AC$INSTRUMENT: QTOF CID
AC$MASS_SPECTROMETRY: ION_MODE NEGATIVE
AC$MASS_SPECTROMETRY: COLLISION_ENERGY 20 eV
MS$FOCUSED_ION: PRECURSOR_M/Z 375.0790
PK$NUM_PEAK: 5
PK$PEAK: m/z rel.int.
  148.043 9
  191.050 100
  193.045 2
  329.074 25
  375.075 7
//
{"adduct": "[M+HCOO]-", "formula": "C14H19ClN2O3S", "fragments": "329.074 C14H18ClN2O3S-, 191.050 C6H11N2O3S-, 148.043 C5H10NO2S-", "neutral_losses": "CH2O2 (formic acid from the adduct) to 329.074", "smiles": "O=C(NCCc1cccc(Cl)c1)NCC1CCS(=O)(=O)C1", "name": "1-[2-(3-chlorophenyl)ethyl]-3-[(1,1-dioxo-1lambda6-thiolan-3-yl)methyl]urea"}
